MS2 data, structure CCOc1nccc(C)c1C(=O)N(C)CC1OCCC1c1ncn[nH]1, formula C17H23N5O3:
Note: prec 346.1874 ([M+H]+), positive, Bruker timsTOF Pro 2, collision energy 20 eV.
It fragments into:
136.0399 8
164.0712 89
180.1140 5
211.1558 7
318.1570 5
346.1880 100
CCS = 180.5
